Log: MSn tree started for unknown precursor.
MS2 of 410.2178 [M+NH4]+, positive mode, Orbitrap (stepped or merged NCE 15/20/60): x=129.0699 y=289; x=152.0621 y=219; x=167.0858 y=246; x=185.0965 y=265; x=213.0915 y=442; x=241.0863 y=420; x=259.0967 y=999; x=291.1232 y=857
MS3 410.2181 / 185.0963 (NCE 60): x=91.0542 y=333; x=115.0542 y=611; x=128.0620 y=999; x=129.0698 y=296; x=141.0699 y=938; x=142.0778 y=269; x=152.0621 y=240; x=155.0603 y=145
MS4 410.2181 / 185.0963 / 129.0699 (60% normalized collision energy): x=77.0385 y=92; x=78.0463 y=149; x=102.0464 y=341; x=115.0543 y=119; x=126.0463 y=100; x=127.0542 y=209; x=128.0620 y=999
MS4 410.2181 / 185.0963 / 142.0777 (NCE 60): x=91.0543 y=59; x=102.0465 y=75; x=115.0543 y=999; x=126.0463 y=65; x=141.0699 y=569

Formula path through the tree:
C21H32NO7+, minus C8H19NO6 gives C13H13O+, minus C3H4O gives C10H9+
C21H32NO7+, minus C8H19NO6 gives C13H13O+, minus C2H3O gives C11H10+
formula: C21H28O7
np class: Terpenoids; Sesquiterpenoids
smiles: C=C1C(=O)OC2C=C(CO)CCC=C(C=O)C(OC)C(OC(=O)C(C)CC)C12
